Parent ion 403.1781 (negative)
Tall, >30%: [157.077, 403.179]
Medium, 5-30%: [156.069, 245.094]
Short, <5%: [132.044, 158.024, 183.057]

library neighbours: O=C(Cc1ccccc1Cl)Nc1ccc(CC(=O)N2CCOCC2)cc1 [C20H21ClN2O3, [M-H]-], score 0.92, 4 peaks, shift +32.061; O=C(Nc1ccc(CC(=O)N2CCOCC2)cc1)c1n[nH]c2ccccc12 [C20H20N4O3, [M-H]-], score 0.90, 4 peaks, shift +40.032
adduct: [M-H]-
neutral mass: 404.1848
candidate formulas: C16H24N10OS (-0.4 ppm), C23H24N4O3 (+1.3 ppm), C16H35ClFN2O2PS (+6.0 ppm), C13H25ClF4N8 (+6.7 ppm); 117 CHNOPSFCl formulas within 10 ppm
formula: C23H24N4O3
fragments: 245.094 C13H13N2O3-; 157.077 C10H9N2-; 156.069 C10H8N2-
smiles: O=C(Cc1ccc(-n2cccn2)cc1)Nc1ccc(CC(=O)N2CCOCC2)cc1
instrument: Bruker timsTOF Pro 2
collision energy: stepped 20/40/60 eV
ccs: 211.9
